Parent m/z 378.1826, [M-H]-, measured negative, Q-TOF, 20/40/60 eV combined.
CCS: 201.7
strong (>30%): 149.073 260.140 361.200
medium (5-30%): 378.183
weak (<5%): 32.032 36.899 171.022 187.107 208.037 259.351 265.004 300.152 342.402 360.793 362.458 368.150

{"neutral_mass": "379.1896", "formula": "C22H25N3O3", "fragments": "260.140 C14H18N3O2-, 149.073 C8H9N2O-", "name": "N-(5-carbamoyl-2-methylphenyl)-1-(2-phenylacetyl)piperidine-3-carboxamide", "smiles": "Cc1ccc(C(N)=O)cc1NC(=O)C1CCCN(C(=O)Cc2ccccc2)C1"}
